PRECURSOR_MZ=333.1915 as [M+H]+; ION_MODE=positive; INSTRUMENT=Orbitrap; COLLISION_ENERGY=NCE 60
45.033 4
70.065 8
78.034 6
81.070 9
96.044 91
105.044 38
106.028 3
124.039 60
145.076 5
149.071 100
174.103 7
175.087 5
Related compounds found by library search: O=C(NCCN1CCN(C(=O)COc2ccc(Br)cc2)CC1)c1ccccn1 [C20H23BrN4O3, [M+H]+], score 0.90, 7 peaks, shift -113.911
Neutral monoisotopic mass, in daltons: 332.1848
Elemental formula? C17H24N4O3
Elemental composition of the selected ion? C17H25N4O3+
Key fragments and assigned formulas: 149.071 C8H9N2O+, 124.039 C6H6NO2+, 96.044 C5H6NO+
Loss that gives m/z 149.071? C9H16N2O2
Structure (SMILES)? O=C(NC1CCC(O)CC1)N1CCN(C(=O)c2ccccn2)CC1
